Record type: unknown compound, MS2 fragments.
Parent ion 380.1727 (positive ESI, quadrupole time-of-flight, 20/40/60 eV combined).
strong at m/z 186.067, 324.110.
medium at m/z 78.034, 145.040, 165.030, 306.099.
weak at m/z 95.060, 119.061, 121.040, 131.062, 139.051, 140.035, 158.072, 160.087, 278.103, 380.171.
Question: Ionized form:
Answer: [M+H]+
Question: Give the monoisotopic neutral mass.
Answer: 379.1644
Question: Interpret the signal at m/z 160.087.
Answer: C9H10N3+
Question: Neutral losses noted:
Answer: C4H8 (butene) to 324.110
Question: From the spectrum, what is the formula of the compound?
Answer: C20H21N5O3
Question: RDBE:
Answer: 13
Question: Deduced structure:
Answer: Cc1c(C(=O)Nc2cncc(C(=O)OC(C)(C)C)c2)cnn1-c1ccccn1
